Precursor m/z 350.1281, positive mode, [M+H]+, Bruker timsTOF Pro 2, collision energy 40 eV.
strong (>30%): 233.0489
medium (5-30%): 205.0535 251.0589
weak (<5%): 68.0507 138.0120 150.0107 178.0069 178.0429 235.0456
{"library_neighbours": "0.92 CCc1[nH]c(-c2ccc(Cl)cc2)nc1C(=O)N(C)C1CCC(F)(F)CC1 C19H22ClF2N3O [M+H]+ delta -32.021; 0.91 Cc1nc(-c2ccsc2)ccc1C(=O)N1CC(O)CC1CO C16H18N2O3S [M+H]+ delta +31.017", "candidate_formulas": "C18H15F4N3 (+1.8 ppm), C17H20ClN3O3 (+4.3 ppm), C12H20ClF4N3O2 (+8.0 ppm); 76 CHNOPSFCl formulas within 10 ppm", "formula": "C17H20ClN3O3", "smiles": "c1(Cl)ccc(-c2nc(C(=O)N(C)C3COCC3O)c(CC)[nH]2)cc1", "name": "2-(4-chlorophenyl)-5-ethyl-N-[(3R,4S)-4-hydroxyoxolan-3-yl]-N-methyl-1H-imidazole-4-carboxamide"}
